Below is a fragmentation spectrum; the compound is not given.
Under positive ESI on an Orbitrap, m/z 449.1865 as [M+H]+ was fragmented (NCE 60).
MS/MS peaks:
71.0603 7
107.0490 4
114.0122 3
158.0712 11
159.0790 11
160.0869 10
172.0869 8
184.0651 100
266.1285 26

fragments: 266.1285 C16H16N3O+, 184.0651 C6H10N5S+, 158.0712 C9H8N3+
formula: C22H24N8OS
rdbe: 15
groups: phenol; aniline nitrogen; thioether; benzene ring
smiles: CN(C)c1nc(N)nc(CSc2nnc(CCc3ccccc3O)n2-c2ccccc2)n1
